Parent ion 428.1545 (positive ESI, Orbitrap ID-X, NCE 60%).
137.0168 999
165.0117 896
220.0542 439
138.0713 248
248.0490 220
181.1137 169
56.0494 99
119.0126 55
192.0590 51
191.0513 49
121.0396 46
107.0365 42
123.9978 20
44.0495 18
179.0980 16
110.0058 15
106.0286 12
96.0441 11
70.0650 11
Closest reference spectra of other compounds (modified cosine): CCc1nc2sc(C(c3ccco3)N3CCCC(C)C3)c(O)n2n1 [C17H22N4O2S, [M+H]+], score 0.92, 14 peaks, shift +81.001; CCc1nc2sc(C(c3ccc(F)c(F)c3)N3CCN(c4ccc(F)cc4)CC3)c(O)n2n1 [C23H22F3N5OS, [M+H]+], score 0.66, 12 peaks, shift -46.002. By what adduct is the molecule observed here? [M+H]+. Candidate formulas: C14H26ClN5O8 (+0.5 ppm), C21H22FN5O2S (-1.4 ppm), C23H23ClFN3O2 (+2.2 ppm), C18H29ClF2NO4P (-4.3 ppm); 90 CHNOPSFCl formulas within 5 ppm. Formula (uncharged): C21H22FN5O2S. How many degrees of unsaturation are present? 13. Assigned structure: CCc1nc2sc(C(c3ccco3)N3CCN(c4ccccc4F)CC3)c(O)n2n1.
